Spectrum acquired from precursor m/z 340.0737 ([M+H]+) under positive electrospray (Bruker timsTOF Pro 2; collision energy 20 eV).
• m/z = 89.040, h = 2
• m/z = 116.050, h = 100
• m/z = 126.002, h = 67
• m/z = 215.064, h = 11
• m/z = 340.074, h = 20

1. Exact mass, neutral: 339.0653
2. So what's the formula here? C15H12F3N3OS
3. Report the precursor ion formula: C15H13F3N3OS+
4. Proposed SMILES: Cc1nc(C(=O)N(Cc2ccc(C#N)cc2)CC(F)(F)F)cs1
